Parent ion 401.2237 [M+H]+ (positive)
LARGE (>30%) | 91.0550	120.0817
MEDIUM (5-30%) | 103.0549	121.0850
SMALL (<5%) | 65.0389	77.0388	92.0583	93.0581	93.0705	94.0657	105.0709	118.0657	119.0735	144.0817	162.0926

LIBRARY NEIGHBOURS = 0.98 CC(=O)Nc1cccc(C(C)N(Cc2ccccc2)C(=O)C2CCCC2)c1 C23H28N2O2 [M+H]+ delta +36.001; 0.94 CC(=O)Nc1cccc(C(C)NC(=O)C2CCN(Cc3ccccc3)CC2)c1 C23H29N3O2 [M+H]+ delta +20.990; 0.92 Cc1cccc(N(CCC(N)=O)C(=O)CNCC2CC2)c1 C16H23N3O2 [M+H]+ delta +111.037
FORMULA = C26H28N2O2
FRAGMENTS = 162.0926 C10H12NO+; 144.0817 C10H10N+; 120.0817 C8H10N+; 118.0657 C8H8N+; 105.0709 C8H9+; 103.0549 C8H7+; 91.0550 C7H7+; 77.0388 C6H5+
DIAGNOSTIC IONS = 91.0550 = benzyl/tropylium, 77.0388 = phenyl
RDBE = 14
GROUPS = amide, benzene ring
SMILES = CC(=O)Nc1cccc(C(C)N(Cc2ccccc2)C(=O)CCc2ccccc2)c1
INSTRUMENT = Bruker timsTOF Pro 2
COLLISION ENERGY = 60 eV
CCS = 196.8
